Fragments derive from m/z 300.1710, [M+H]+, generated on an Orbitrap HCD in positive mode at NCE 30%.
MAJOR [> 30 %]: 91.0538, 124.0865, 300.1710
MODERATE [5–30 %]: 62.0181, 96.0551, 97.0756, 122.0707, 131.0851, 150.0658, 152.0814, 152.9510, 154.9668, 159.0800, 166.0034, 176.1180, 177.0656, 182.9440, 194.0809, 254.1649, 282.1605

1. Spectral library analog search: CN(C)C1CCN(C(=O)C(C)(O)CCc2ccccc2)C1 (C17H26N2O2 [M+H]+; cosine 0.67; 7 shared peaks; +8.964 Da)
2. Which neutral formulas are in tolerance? C17H21N3O2 (+1.2 ppm), C14H25ClF3N (+3.2 ppm), C15H26NO3P (-4.4 ppm); 12 CHNOPSFCl formulas within 5 ppm
3. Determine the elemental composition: C17H21N3O2
4. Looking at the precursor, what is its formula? C17H22N3O2+
5. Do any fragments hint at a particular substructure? 91.0538 = benzyl/tropylium
6. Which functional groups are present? amide; alcohol; benzene ring; pyrazole
7. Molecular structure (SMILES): CC(O)(CCc1ccccc1)C(=O)N1CCCc2[nH]ncc21
